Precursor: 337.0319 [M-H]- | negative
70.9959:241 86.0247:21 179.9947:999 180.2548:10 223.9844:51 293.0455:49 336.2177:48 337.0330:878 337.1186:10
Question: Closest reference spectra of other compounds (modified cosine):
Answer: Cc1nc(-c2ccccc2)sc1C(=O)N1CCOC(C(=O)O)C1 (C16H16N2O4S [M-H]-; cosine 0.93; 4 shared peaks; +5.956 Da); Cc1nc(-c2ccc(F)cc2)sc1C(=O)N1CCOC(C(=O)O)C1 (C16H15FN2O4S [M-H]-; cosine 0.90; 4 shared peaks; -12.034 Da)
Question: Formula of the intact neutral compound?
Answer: C14H14N2O4S2
Question: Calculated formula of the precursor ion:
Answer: C14H13N2O4S2-
Question: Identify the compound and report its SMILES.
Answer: c1(-c2nc(C)c(C(=O)N3CCOC(C(=O)O)C3)s2)cccs1
Question: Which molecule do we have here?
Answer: 4-[4-methyl-2-(thiophen-2-yl)-1,3-thiazole-5-carbonyl]morpholine-2-carboxylic acid
Question: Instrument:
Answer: Bruker timsTOF Pro 2
Question: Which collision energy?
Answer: 20/40/60 eV combined
Question: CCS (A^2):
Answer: 187.5
